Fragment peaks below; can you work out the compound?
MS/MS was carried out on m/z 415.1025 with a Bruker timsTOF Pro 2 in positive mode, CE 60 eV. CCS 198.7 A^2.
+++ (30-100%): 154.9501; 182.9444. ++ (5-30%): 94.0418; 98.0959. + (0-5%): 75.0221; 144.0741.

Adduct [M+H]+ -> M = 415.1025 - 1.0073 = 414.0952 Da
The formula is C21H23BrN2O2 (+2.3 ppm, RDBE 11).
Here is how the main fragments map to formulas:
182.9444 C7H4BrO+, loss of C14H20N2O
154.9501 C6H4Br+, loss of C15H20N2O2
98.0959 C6H12N+, loss of C15H12BrNO2
94.0418 C6H6O+, loss of C15H18BrN2O
75.0221 C6H3+, loss of C15H21BrN2O2
Likely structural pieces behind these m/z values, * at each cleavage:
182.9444 *C(=O)c1ccc(Br)cc1
154.9501 *c1ccc(Br)cc1
Spectrum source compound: CCc1ccc(NC(=O)C2CCN(C(=O)c3ccc(Br)cc3)CC2)cc1, C21H23BrN2O2.
